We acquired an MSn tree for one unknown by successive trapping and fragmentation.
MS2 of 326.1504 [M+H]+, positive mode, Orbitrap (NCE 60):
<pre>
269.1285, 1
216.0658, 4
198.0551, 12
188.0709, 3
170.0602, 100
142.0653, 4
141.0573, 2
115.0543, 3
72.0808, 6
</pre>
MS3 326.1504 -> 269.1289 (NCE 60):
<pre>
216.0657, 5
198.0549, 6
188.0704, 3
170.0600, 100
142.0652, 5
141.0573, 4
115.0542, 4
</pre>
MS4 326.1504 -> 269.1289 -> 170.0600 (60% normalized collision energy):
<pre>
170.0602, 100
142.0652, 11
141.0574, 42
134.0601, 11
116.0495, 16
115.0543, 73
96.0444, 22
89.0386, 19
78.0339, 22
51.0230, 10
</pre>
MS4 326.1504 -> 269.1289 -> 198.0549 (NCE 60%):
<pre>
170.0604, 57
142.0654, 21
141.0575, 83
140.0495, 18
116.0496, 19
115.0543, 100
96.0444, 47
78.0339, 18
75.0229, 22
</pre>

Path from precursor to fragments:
C18H20N3O3+ -(C2H3NO)-> C16H17N2O2+ -(C5H9NO)-> C11H8NO+
C18H20N3O3+ -(C2H3NO)-> C16H17N2O2+ -(C4H9N)-> C12H8NO2+
FORMULA: C18H19N3O3
SMILES: CC1CN(C(=O)c2cccc(Oc3ccccn3)c2)CC(=O)N1C
